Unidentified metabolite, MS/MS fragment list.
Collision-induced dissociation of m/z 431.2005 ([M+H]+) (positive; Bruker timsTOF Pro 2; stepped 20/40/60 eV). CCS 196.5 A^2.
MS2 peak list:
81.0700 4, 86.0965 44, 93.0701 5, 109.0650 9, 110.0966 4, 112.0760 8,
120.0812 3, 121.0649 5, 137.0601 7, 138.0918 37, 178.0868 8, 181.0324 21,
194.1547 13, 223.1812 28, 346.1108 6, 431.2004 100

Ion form [M+H]+; neutral M computed as 431.2005 - 1.0073 = 430.1932.
Searched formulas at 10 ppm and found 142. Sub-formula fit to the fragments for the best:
C16H30N8O2S2 -0.2 ppm, 97%
C21H24F2N6O2 +0.8 ppm, 97%
C23H30N2O4S +1.4 ppm, 100%
C15H26N8O7 +1.8 ppm, 100%
Fragment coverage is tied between C23H30N2O4S and C15H26N8O7; the assignment is C23H30N2O4S (+1.4 ppm, RDBE 10).
Fragment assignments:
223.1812 C13H23N2O+, loss of C10H8O3S
194.1547 C12H20NO+, loss of C11H11NO3S
181.0324 C9H9O2S+, loss of C14H22N2O2
138.0918 C8H12NO+, loss of C15H19NO3S
86.0965 C5H12N+, loss of C18H19NO4S
Final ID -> O=C(CSc1ccc2c(c1)OCCO2)N1CCC2(CC1)CC2C(=O)N1CCCCC1 | C23H30N2O4S
